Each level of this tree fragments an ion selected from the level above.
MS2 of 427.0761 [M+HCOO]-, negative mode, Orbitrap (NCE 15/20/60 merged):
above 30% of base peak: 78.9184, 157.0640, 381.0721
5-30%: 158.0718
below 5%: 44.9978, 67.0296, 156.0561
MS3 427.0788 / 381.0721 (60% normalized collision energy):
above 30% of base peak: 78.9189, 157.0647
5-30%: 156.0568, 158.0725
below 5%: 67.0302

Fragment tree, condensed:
C20H20BrN4O2-, minus CH2O2 gives C19H18BrN4-
What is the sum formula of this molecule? C19H19BrN4. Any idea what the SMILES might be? Brc1cccc(C2(CNC(c3cccnc3)c3ncc[nH]3)CC2)c1.
